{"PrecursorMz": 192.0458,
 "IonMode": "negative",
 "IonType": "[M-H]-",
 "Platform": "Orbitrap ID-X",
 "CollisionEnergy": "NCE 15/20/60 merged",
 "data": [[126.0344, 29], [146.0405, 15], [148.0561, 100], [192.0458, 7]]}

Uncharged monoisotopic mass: 193.0539. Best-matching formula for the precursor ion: C10H7FNO2-. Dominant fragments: 148.0561 C9H7FN-, 146.0405 C9H5FN-, 126.0344 C9H4N-. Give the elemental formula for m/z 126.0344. C9H4N-. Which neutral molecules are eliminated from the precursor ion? CO2 (carbon dioxide) to 148.0561, CH2O2 (formic acid (or H2O + CO)) to 146.0405. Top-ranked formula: C10H8FNO2. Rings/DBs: 7. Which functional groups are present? carboxylic acid, benzene ring, indole, aryl fluoride. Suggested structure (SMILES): O=C(O)Cc1c[nH]c2ccc(F)cc12. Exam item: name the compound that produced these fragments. 5-Fluoroindole-3-acetic acid.
